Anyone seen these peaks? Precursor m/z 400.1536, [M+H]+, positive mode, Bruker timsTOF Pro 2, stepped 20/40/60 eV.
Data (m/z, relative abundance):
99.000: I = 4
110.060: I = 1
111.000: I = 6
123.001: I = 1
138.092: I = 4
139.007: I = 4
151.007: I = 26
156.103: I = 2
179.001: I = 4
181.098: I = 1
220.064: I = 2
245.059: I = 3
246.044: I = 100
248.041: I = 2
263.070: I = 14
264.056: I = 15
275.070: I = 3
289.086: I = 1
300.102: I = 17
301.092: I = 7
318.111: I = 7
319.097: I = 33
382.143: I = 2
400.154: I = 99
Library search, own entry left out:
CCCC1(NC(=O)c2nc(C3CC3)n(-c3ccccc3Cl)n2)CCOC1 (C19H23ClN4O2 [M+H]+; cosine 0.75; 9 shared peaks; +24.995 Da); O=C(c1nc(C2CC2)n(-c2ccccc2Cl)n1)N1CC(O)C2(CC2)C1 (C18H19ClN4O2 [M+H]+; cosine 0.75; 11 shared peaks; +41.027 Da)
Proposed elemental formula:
C20H22ClN5O2
Q: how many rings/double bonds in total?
12
Notes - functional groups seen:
amide; benzene ring; aryl chloride
What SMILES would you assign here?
O=C(NC1CN(C(=O)c2nc(C3CC3)n(-c3ccccc3Cl)n2)C1)C1CCC1
